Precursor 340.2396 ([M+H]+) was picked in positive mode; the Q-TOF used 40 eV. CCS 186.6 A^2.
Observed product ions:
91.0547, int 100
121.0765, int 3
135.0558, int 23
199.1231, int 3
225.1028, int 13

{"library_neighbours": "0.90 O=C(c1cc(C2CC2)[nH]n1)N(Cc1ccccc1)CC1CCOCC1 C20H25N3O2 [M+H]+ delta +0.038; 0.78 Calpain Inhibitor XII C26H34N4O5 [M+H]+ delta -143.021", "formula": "C21H29N3O", "fragments": "225.1028 C14H13N2O+; 135.0558 C7H7N2O+; 91.0547 C7H7+", "groups": "amide; benzene ring; pyrazole", "smiles": "CC(C)N(Cc1ccccc1)C(=O)c1cc(C2CC2)n(C(C)(C)C)n1"}
